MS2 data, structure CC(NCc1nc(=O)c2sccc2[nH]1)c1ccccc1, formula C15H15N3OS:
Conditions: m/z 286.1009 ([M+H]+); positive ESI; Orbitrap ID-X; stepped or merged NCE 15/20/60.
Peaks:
# > 30 %
105.0696 [C8H9+] 182.0380 [C7H8N3OS+]
# 5–30 %
79.0539 [C6H7+] 95.0488 103.0539 [C8H7+] 135.0009 [C6H3N2S+] 138.0005 153.0114 [C6H5N2OS+] 165.0115 [C7H5N2OS+] 183.0222 286.1007 [C15H16N3OS+]
# ≤ 5 %
135.9849 [C6H2NOS+]
